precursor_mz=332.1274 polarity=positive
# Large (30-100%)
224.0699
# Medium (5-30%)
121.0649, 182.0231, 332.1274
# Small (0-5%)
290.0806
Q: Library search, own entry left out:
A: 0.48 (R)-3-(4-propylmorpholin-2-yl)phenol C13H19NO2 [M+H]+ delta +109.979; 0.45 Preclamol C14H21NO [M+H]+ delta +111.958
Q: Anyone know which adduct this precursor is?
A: [M+H]+
Q: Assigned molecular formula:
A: C16H18ClN5O
Q: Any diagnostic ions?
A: 121.0649 = methoxybenzyl
Q: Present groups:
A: methoxy, benzene ring, imidazole, pyrimidine, aryl chloride
Q: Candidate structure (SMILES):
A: Clc1nc(NCc2ccc(OC)cc2)c2ncn(C(C)C)c2n1
Q: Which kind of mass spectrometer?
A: Orbitrap ID-X
Q: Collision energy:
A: NCE 20
